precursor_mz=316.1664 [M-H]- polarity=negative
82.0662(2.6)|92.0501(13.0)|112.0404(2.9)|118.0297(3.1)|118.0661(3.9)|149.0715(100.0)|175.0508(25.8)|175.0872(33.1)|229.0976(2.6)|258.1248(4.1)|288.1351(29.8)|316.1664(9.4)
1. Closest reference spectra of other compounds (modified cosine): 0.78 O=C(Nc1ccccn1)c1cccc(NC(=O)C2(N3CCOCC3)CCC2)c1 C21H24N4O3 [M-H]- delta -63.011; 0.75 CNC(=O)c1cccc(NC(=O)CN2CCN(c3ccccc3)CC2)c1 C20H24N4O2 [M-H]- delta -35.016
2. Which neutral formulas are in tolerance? C17H23N3O3 (-0.8 ppm), C8H25FN7O3P (-1.2 ppm), C13H27F3NO2P (+1.7 ppm); 14 CHNOPSFCl formulas within 5 ppm
3. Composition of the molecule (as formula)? C17H23N3O3
4. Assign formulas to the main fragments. 288.1351 C15H18N3O3-; 258.1248 C14H16N3O2-; 175.0872 C10H11N2O-; 175.0508 C9H7N2O2-; 149.0715 C8H9N2O-; 118.0661 C8H8N-; 118.0297 C7H4NO-; 92.0501 C6H6N-
5. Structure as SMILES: CNC(=O)c1cccc(NC(=O)C2(N3CCOCC3)CCC2)c1
6. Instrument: Orbitrap ID-X
7. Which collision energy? 45% (normalized)
